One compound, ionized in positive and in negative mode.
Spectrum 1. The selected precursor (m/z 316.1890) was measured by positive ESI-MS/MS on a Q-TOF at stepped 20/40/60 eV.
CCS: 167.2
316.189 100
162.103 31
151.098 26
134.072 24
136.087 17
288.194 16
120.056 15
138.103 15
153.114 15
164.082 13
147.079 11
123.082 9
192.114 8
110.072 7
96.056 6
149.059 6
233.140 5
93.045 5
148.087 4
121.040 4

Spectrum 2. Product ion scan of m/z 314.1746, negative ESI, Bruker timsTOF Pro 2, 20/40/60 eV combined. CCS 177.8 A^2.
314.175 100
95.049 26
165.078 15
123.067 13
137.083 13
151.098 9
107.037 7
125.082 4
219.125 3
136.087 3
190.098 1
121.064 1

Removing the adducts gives 315.1817 from 316.1890 as [M+H]+; 315.1819 from 314.1746 as [M-H]-.
{"formula": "C15H21N7O", "fragments": "from the [M+H]+ precursor, 288.194 C14H22N7+, 162.103 C9H12N3+, 151.098 C7H11N4+, 136.087 C7H10N3+, 134.072 C7H8N3+", "smiles": "Cc1nnc2n1CC(C(=O)Nc1cccnc1N(C)C)N(C)C2"}
